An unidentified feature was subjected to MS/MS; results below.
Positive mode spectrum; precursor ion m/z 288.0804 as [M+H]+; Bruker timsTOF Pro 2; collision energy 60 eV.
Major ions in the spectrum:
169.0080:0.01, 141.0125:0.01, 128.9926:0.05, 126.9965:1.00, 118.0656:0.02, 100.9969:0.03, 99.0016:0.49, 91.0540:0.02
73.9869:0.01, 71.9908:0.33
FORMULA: C14H13N3O2S
SMILES: CC(=O)Nc1nc(C(=O)N2CCc3ccccc32)cs1
